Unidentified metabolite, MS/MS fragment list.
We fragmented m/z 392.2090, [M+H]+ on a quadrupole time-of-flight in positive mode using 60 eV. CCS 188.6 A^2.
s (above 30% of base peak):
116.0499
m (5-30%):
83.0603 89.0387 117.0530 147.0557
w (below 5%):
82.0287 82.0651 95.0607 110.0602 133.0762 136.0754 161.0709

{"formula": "C22H25N5O2", "groups": "amide; lactam; nitrile; benzene ring; pyrazole", "smiles": "c1(C2C(C(=O)N(C)Cc3cccc(C#N)c3)CCC(=O)N2C2CC2)ccnn1C"}
